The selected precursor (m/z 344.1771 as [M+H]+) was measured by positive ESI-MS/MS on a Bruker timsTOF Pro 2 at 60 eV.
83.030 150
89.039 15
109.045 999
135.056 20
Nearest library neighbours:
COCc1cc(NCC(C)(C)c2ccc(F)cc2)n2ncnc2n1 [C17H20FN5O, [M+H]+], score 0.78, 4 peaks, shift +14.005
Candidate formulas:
C13H30ClN3O3S (+0.5 ppm), C19H22FN3O2 (+0.6 ppm), C12H22FN9S (-1.4 ppm); 42 CHNOPSFCl formulas within 10 ppm
What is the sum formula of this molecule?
C19H22FN3O2
Give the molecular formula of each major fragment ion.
109.045 C7H6F+
double_bond_equivalents:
10
Give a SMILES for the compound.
O=C(c1cc(C2CC2)[nH]n1)N(Cc1ccc(F)cc1)C1CCOCC1
